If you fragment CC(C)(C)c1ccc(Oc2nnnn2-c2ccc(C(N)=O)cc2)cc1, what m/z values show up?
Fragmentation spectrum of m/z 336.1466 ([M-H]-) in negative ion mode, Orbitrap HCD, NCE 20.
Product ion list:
[41.998,48][CNO-]  [116.038,8]  [159.043,19]  [308.141,27]  [336.147,100][C18H18N5O2-]
